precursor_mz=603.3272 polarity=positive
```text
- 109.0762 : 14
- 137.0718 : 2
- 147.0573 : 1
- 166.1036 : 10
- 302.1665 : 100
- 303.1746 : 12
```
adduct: [2M+H]+
neutral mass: 301.1590
formula: C17H20FN3O
fragments: 302.1665 C17H21FN3O+; 109.0762 C6H9N2+
groups: amide; benzene ring; pyrazole; aryl fluoride
smiles: Cc1n[nH]c(C)c1CC(=O)N1CCc2cc(F)ccc2C1C
instrument: Bruker timsTOF Pro 2
collision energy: 20/40/60 eV combined
